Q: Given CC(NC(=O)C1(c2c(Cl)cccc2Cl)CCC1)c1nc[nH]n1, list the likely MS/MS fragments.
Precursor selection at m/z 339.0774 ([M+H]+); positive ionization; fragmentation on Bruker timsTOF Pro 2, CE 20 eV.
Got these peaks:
96.056 <9> [C4H6N3+]
163.032 <4> [C10H8Cl+]
164.039 <5> [C10H9Cl+]
199.008 <100> [C10H9Cl2+]
244.030 <3> [C11H12Cl2NO+]
321.068 <2> [C15H15Cl2N4+]
339.078 <38> [C15H17Cl2N4O+]
Collision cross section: 172.7
